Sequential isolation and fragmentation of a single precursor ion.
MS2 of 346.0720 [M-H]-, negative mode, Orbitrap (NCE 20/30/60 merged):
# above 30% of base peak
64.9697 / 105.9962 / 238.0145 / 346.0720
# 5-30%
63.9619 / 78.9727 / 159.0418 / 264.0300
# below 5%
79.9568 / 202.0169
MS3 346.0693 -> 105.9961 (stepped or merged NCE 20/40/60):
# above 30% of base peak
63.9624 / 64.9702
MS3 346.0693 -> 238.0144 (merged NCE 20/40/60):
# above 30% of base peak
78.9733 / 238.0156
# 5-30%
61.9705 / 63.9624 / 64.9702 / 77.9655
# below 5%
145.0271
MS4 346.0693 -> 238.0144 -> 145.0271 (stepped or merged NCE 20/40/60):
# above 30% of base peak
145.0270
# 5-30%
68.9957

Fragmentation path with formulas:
C15H15F3NO3S- -(C13H11F3O)-> C2H4NO2S-
Formula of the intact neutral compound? C15H16F3NO3S. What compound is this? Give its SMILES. CC(Cc1ccco1)NS(=O)(=O)Cc1ccc(C(F)(F)F)cc1.
